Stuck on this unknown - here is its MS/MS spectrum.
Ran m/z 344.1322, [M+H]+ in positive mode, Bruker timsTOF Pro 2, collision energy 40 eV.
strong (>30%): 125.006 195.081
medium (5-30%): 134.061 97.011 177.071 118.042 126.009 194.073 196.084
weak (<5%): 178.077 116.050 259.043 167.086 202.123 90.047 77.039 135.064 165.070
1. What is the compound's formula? C19H21NO3S
2. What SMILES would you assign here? O=C(NC1CCCC1)c1ccccc1CS(=O)(=O)c1ccccc1
